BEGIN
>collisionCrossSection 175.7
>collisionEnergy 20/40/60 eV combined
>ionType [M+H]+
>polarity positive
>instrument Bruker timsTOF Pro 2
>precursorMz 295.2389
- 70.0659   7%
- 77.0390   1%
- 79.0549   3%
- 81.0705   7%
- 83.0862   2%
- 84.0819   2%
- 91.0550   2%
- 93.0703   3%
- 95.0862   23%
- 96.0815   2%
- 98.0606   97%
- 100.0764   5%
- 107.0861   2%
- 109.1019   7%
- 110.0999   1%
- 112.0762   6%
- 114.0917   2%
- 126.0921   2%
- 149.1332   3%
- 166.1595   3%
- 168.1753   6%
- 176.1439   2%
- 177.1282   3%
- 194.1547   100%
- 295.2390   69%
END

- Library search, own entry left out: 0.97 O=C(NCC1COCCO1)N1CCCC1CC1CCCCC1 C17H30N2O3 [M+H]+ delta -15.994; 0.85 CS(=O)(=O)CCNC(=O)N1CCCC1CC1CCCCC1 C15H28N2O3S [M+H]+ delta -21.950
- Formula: C17H30N2O2
- Do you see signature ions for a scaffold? 70.0659 = pyrrolinium (proline/pyrrolidine immonium)
- Identify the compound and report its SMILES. C1COCCC1NC(=O)N1CCCC1CC1CCCCC1
